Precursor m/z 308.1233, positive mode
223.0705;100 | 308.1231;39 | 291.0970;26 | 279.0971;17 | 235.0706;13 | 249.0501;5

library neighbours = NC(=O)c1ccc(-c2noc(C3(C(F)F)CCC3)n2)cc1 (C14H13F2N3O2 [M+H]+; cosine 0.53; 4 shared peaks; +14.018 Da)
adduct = [M+H]+
formula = C15H18FN3OS
smiles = Cc1nc(NC(=O)C(C)CN)sc1Cc1ccc(F)cc1
instrument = Bruker timsTOF Pro 2
collision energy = 20 eV
ccs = 173.9
